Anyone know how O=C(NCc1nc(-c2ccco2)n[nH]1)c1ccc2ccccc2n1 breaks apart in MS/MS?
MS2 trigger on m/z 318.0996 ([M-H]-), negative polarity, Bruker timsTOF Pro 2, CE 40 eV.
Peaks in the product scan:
106.0424 (8) C5H4N3-
134.0357 (54) C6H4N3O-
159.0308 (14)
161.0464 (100) C7H5N4O-
164.0473 (8)
171.0550 (43) C10H7N2O-
189.0416 (5) C8H5N4O2-
275.0942 (3)
318.1010 (8) C17H12N5O2-
